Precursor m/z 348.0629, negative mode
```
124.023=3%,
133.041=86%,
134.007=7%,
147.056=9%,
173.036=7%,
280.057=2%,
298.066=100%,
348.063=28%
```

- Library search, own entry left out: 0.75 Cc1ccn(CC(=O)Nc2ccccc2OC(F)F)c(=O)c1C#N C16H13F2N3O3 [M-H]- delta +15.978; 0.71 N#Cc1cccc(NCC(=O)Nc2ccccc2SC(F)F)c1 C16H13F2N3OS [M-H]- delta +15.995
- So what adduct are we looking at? [M-H]-
- Possible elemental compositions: C10H19Cl2F2N5S (-1.3 ppm), C16H13F2N3O2S (+1.5 ppm), C13H17FNO7P (-7.1 ppm), C14H15N5O2S2 (+9.9 ppm); 106 CHNOPSFCl formulas within 10 ppm
- Molecular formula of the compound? C16H13F2N3O2S
- Best-matching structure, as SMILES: Cc1ccn(CC(=O)Nc2ccccc2SC(F)F)c(=O)c1C#N
- Instrument: Bruker timsTOF Pro 2
- CE: 20 eV
- CCS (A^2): 176.2
